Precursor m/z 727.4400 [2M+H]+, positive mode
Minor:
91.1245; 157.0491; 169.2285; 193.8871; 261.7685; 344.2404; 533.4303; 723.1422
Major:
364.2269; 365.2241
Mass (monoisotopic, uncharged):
363.2171
Top-ranked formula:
C20H25N7
Write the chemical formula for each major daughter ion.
364.2269 C20H26N7+, 157.0491 C8H5N4+
What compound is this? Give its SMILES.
Cn1nccc1C1=CC2CCC(C1)N2c1ccc2nnc(C(C)(C)C)n2n1
Instrument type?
Bruker timsTOF Pro 2
CE:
60 eV
CCS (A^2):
284.9
